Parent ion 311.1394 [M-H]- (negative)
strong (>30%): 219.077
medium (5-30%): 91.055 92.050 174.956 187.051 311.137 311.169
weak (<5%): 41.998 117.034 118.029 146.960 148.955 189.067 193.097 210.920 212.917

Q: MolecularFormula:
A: C18H20N2O3
Q: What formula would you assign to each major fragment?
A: 219.077 C11H11N2O3-; 193.097 C10H13N2O2-; 187.051 C10H7N2O2-; 118.029 C7H4NO-; 92.050 C6H6N-; 91.055 C7H7-
Q: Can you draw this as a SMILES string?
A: c1ccc(NC(=O)Cc2ccccc2)cc1C(=O)NCCOC
Q: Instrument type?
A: Orbitrap ID-X
Q: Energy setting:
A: 30% (normalized)
